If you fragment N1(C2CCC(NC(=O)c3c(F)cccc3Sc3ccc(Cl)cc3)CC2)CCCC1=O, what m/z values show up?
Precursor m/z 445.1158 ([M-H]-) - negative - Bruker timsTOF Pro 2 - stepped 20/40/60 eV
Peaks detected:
strong (>30%): 201.0179 236.9949
medium (5-30%): 142.9722 234.9788 445.1159
weak (<5%): 127.0024
Ion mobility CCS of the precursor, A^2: 215.2
